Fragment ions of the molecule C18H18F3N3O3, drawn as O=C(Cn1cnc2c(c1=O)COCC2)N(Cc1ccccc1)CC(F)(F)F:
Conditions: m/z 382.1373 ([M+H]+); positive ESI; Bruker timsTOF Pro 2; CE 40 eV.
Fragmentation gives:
91.055	55
96.045	3
112.037	4
123.056	40
126.055	3
135.056	3
137.072	3
150.072	4
153.067	39
165.066	4
193.062	2
230.080	7
352.127	100
382.139	24
